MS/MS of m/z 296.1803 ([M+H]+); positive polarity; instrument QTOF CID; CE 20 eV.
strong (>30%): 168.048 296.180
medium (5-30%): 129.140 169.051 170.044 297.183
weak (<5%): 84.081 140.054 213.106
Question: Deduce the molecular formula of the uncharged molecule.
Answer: C15H25N3OS
Question: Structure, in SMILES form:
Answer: Cc1csc(CCCC(=O)N2CCC(N(C)C)CC2)n1
